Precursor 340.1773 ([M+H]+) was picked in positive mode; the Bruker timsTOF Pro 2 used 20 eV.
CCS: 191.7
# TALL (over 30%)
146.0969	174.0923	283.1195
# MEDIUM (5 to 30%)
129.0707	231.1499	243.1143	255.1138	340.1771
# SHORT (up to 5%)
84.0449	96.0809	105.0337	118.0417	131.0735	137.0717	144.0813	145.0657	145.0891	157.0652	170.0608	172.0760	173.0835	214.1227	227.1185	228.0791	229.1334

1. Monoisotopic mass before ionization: 339.1695
2. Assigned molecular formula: C18H21N5O2
3. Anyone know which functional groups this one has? amide; benzene ring
4. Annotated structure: Cc1n[nH]nc1C(=O)N(Cc1ccc(C(=O)NC2CC2)cc1)C1CC1
